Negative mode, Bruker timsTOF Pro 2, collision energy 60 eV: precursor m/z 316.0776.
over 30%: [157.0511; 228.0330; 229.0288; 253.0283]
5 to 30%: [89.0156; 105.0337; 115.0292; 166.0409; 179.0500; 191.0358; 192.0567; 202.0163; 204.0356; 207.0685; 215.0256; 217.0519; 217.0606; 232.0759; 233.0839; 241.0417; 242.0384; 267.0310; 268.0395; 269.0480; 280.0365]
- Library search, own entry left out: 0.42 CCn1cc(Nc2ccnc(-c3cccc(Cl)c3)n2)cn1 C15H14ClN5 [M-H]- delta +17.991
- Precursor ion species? [M-H]-
- Possible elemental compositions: C15H13ClFN5 (+1.7 ppm), C13H12FN7S (-3.2 ppm), C8H15F3N5O3P (-5.0 ppm), C9H20NO9P (-8.5 ppm), C8H18ClFN5O3P (+9.1 ppm); 60 CHNOPSFCl formulas within 10 ppm
- Assigned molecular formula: C15H13ClFN5
- Major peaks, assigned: 269.0480 C13H8ClN5-, 268.0395 C13H7ClN5-, 253.0283 C13H6ClN4-, 233.0839 C14H9N4-, 217.0519 C13H5N4-, 202.0163 C10H5ClN3-, 166.0409 C10H4N3-, 157.0511 C8H5N4-
- Give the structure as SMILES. FCCn1cc(Nc2ccnc(-c3cccc(Cl)c3)n2)cn1
